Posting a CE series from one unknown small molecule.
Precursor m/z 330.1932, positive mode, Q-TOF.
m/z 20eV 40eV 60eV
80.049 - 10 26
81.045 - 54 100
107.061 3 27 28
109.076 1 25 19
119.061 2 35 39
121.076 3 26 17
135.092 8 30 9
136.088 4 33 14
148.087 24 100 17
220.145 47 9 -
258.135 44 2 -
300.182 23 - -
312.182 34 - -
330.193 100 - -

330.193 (C17H24N5O2+) is most intense at low collision energy but is overtaken by 81.045 (C4H5N2+) at high collision energy.
- What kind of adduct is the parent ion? [M+H]+
- What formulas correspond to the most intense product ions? 312.182 C17H22N5O+; 300.182 C16H22N5O+; 258.135 C13H16N5O+; 220.145 C12H18N3O+; 148.087 C8H10N3+; 136.088 C7H10N3+; 135.092 C8H11N2+; 121.076 C7H9N2+
- What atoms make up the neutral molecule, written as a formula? C17H23N5O2
- Putative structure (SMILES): c1cc(C2OCCC2NCc2nc(C3CC3)no2)n(CC2CC2)n1
